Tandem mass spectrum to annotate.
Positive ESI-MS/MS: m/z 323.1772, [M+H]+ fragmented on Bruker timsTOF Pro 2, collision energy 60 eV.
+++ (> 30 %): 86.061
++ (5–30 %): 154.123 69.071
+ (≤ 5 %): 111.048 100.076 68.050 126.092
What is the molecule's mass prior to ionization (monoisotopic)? 322.1693
Assign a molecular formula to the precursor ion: C17H24FN2O3+
Suggest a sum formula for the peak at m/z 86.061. C4H8NO+
Any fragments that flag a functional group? 100.076 = methylene-morpholinium
Chemical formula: C17H23FN2O3
SMILES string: C(C1CCC1)N1CCOCC1C(=O)Nc1ccc(F)c(OC)c1
Proper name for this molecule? 4-(cyclobutylmethyl)-N-(4-fluoro-3-methoxyphenyl)morpholine-3-carboxamide
